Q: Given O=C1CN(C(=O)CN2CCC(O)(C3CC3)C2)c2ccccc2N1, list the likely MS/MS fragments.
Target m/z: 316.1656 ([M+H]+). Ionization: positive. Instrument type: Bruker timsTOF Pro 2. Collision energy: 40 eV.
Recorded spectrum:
HIGH (30-100%): m/z 122.097
MID (5-30%): m/z 91.055	93.071	94.066	108.082	109.089
LOW (0-5%): m/z 77.039	80.051	95.086	140.108	150.092	298.156
